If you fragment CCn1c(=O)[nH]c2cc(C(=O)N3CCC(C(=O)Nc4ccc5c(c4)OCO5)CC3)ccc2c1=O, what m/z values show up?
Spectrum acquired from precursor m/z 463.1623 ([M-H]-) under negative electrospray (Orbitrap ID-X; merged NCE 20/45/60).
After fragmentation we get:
41.998 10 CNO-
134.024 10 C7H4NO2-
136.040 11 C7H6NO2-
161.035 29 C8H5N2O2-
189.066 100 C10H9N2O2-
232.072 17 C11H10N3O3-
326.114 41 C17H16N3O4-
463.163 67 C24H23N4O6-
